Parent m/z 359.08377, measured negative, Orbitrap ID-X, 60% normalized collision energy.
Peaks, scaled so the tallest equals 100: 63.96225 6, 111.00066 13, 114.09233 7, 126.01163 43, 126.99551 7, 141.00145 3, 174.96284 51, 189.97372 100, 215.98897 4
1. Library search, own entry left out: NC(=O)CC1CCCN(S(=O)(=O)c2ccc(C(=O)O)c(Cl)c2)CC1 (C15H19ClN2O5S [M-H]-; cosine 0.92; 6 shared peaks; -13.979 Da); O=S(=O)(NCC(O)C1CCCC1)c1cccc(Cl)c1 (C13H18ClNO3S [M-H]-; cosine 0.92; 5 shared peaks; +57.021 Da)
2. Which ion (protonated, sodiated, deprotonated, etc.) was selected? [M-H]-
3. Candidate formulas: C15H21ClN2O4S (0.0 ppm), C12H23F2N2O2PS2 (+1.1 ppm), C13H23ClFO6P (+1.6 ppm), C12H19ClF2N2O6 (+3.0 ppm), C11H19F6O4P (-4.1 ppm); 61 CHNOPSFCl formulas within 5 ppm
4. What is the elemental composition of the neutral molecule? C15H21ClN2O4S
5. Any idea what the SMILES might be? CC(NS(=O)(=O)c1ccc(Cl)cc1)C(=O)NCC1(O)CCCC1
